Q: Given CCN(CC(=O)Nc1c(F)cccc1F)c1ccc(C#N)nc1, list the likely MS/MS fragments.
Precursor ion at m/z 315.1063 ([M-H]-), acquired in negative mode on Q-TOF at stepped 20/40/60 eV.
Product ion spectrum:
Product m/z = 74.0031,103.0299,116.0148,128.0318,136.0203,142.0404,157.0285,163.0311,266.0604,295.0994,315.1058
Abund = 4,7,7,4,55,4,2,6,100,19,23
label = C5N-,C6H3N2-,C7H2NO-,C6H4F2N-,C7H3FNO-,C8H4N3-,C8H3N3O-,C8H4FN2O-,C14H7FN4O-,C16H12FN4O-,C16H13F2N4O-
